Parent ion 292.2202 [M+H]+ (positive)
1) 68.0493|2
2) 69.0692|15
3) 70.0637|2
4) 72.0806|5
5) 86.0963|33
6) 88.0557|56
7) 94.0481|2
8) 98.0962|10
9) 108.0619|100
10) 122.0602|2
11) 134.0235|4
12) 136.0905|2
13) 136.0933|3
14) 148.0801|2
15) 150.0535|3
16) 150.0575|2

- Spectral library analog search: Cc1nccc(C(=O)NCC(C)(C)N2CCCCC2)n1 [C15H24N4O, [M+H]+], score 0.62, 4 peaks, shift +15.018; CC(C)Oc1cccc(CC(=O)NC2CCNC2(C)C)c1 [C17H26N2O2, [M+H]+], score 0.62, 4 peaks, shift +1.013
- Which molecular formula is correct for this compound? C14H27F2N3O
- Structure, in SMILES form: C(C(F)F)N1CCN(C(=O)C(N)C(C)CC)CC1CC
- Name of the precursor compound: 2-amino-1-[4-(2,2-difluoroethyl)-3-ethylpiperazin-1-yl]-3-methylpentan-1-one
- Instrument: Bruker timsTOF Pro 2
- CE: 60 eV
- Collision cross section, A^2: 168.2
